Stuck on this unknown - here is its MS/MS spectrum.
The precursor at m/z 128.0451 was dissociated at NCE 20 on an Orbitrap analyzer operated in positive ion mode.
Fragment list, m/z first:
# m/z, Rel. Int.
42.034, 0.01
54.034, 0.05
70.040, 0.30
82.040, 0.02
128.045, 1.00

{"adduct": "[M+H]+", "neutral_mass": "127.0382", "precursor_ion": "C4H6N3O2+", "fragments": "70.040 C2H4N3+", "formula": "C4H5N3O2", "rdbe": "4", "groups": "carboxylic acid", "smiles": "O=C(O)Cn1ccnn1"}
